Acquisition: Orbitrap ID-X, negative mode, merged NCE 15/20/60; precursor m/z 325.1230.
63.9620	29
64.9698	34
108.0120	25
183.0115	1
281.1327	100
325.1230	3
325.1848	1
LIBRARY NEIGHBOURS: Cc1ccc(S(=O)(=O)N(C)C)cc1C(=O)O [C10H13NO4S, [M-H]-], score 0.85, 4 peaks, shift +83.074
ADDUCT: [M-H]-
CANDIDATE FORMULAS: C15H22N2O4S (+0.8 ppm), C18H18F4O (+2.8 ppm), C13H27O5PS (-4.3 ppm); 29 CHNOPSFCl formulas within 5 ppm
FORMULA: C15H22N2O4S
NEUTRAL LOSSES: CO2 (carbon dioxide) to 281.1327
SMILES: CCNS(=O)(=O)C1CCN(C(C(=O)O)c2ccccc2C)C1
